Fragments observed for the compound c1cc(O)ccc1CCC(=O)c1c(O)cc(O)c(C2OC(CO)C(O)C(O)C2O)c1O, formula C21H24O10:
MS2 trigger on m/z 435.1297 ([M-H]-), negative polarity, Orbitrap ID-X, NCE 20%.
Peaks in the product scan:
273.0757	2	C15H13O5-
315.0863	100	C17H15O6-
345.0969	22	C18H17O7-
435.1292	3	C21H23O10-
